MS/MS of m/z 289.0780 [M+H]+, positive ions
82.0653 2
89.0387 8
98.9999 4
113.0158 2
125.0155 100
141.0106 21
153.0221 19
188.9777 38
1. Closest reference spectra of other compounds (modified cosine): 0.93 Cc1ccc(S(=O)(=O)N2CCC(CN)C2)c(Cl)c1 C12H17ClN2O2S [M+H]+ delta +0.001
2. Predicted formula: C12H17ClN2O2S
3. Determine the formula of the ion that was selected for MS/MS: C12H18ClN2O2S+
4. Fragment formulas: 188.9777 C7H6ClO2S+; 125.0155 C7H6Cl+; 89.0387 C7H5+
5. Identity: 1-(2-chloro-4-methylbenzenesulfonyl)piperidin-4-amine
6. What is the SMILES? Cc1ccc(S(=O)(=O)N2CCC(N)CC2)c(Cl)c1
7. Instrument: Bruker timsTOF Pro 2
8. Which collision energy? 40 eV
9. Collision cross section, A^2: 164.2
